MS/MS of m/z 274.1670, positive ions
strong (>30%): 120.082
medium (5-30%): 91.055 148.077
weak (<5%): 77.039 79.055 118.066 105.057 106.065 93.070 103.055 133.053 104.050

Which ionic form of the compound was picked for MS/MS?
[M+H]+
Which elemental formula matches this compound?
C14H19N5O
Which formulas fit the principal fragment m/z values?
148.077 C9H10NO+, 120.082 C8H10N+, 91.055 C7H7+, 79.055 C6H7+, 77.039 C6H5+
What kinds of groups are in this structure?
amide; benzene ring
What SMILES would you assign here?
c1(C(C)(C)C)nnnn1CC(=O)N(C)c1ccccc1
MS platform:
Bruker timsTOF Pro 2
Collision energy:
40 eV
CCS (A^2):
169.4
